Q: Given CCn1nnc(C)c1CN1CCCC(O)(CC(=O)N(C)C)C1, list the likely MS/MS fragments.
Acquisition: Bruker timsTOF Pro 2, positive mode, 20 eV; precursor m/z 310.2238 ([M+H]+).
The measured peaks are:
{310.2243, 999} {199.1448, 638} {292.2138, 344} {124.0877, 194} {181.1340, 148} {282.2178, 125} {237.1609, 79} {177.1396, 64} {264.2072, 61} {169.1340, 58} {96.0817, 49} {195.1502, 32} {185.1291, 26} {223.1565, 24} {238.1921, 20}
Ion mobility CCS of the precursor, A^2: 173.1
